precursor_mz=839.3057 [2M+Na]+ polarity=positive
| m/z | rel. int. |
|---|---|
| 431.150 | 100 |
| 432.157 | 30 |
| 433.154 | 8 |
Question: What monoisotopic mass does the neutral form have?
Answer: 408.1598
Question: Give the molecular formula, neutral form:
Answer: C22H21FN4O3
Question: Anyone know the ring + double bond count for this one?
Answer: 14
Question: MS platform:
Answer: Bruker timsTOF Pro 2
Question: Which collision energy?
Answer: stepped 20/40/60 eV
Question: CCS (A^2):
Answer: 272.7
